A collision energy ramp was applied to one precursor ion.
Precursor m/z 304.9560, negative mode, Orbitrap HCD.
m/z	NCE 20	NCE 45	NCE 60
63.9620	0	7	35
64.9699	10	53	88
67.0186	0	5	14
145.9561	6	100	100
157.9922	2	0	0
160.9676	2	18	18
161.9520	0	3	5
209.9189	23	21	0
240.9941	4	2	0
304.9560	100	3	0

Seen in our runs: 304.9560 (C10H7Cl2N2O3S-) tops the low-energy scan, 145.9561 (C5H2Cl2N-) tops the high-energy scan.
Adduct	[M-H]-
Formula	C10H8Cl2N2O3S
Name	5,6-dichloro-N-(furan-2-ylmethyl)pyridine-3-sulfonamide
Smiles	O=S(=O)(NCc1ccco1)c1cnc(Cl)c(Cl)c1
